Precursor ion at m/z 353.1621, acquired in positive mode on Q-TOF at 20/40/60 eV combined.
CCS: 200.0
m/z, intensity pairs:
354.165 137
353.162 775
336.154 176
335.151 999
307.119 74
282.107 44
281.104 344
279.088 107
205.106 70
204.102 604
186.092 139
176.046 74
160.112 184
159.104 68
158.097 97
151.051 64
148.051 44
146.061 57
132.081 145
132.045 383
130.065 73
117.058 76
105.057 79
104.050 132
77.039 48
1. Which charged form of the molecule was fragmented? [M+H]+
2. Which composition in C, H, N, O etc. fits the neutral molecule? C19H20N4O3
3. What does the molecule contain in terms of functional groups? amide, alcohol, aniline nitrogen, benzene ring, pyridine, piperidine
4. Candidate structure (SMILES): Cc1noc2ncc(NC(=O)c3ccc(N4CCC(O)CC4)cc3)cc12
5. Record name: 4-(4-hydroxypiperidin-1-yl)-N-{3-methyl-[1,2]oxazolo[5,4-b]pyridin-5-yl}benzamide
